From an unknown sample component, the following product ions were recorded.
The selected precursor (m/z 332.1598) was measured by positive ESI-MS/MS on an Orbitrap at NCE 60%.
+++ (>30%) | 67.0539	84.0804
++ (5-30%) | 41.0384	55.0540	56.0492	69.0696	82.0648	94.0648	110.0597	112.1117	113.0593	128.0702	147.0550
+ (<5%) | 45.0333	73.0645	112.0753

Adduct [M+H]+ -> M = 332.1598 - 1.0073 = 331.1525 Da
Within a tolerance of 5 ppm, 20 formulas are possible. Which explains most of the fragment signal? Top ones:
C11H22N7O3P +1.1 ppm, 100%
C17H21N3O4 -2.1 ppm, 100%
C10H18FN9O3 +2.6 ppm, 100%
Rather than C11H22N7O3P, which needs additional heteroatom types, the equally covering C17H21N3O4 is selected (-2.1 ppm, RDBE 9).
Annotated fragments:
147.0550 C8H7N2O+, loss of C9H15NO3
128.0702 C6H10NO2+, loss of C11H12N2O2
110.0597 C6H8NO+, loss of C11H14N2O3
84.0804 C5H10N+, loss of C12H12N2O4; tetrahydropyridinium (piperidine type)
69.0696 C5H9+, loss of C12H13N3O4
67.0539 C5H7+, loss of C12H15N3O4
56.0492 C3H6N+, loss of C14H16N2O4
Suggested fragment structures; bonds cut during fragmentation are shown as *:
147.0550 *c1ccc(-c2noc(*)n2)cc1
128.0702 *OC(=O)C1CCN(*)CC1
110.0597 *C(=O)C1CCN(*)CC1
84.0804 *C1CCN(*)CC1
Final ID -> CCOC(=O)C1CCN(c2nc(-c3ccc(OC)cc3)no2)CC1 | C17H21N3O4
